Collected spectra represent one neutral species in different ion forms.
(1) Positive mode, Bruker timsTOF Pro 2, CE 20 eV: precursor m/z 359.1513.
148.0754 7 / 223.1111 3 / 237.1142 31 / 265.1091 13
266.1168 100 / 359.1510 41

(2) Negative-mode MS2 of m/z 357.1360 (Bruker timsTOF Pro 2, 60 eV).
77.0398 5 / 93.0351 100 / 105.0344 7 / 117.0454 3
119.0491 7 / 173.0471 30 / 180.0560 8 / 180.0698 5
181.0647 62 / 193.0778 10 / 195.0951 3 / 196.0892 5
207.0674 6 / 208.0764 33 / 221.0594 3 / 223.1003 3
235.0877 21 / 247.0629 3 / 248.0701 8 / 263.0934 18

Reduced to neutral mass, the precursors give 358.1440 from 359.1513 as [M+H]+; 358.1433 from 357.1360 as [M-H]-.
FORMULA	C21H18N4O2
FRAGMENTS	from the [M-H]- precursor, 263.0934 C15H11N4O-, 208.0764 C14H10NO-, 181.0647 C13H9O-, 173.0471 C8H5N4O-, 93.0351 C6H5O-
SMILES	Cc1n[nH]c2ncc(NC(=O)C(Oc3ccccc3)c3ccccc3)cc12
NAME	N-{3-methyl-1H-pyrazolo[3,4-b]pyridin-5-yl}-2-phenoxy-2-phenylacetamide
